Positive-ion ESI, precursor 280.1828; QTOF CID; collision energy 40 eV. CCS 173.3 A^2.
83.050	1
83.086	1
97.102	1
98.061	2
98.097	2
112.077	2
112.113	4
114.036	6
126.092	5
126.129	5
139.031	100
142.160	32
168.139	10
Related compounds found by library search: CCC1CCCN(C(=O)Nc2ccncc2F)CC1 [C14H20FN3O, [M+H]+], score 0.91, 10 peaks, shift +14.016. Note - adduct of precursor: [M+H]+. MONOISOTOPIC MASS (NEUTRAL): 279.1747. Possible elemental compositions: C17H26ClN (+0.5 ppm), C12H23F2N3O2 (-1.1 ppm), C15H22FN3O (+3.0 ppm), C10H25N5O2S (+9.4 ppm); 10 CHNOPSFCl formulas within 10 ppm. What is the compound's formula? C15H22FN3O. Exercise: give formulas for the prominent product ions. 168.139 C10H18NO+; 142.160 C9H20N+; 139.031 C6H4FN2O+; 126.129 C8H16N+; 112.113 C7H14N+. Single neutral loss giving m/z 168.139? C5H5FN2. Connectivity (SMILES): CC(C)(C)C1CCN(C(=O)Nc2ccncc2F)CC1. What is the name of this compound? 4-tert-butyl-N-(3-fluoropyridin-4-yl)piperidine-1-carboxamide.
